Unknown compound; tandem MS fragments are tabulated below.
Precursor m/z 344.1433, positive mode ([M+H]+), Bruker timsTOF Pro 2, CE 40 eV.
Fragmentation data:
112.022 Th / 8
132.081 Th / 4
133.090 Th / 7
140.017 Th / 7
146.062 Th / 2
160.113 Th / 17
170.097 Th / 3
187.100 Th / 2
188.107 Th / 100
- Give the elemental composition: C18H21N3O2S
- Top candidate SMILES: CCc1ncc(C(=O)NCc2cccc(N3CCCCC3=O)c2)s1
- Substance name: 2-ethyl-N-{[3-(2-oxopiperidin-1-yl)phenyl]methyl}-1,3-thiazole-5-carboxamide
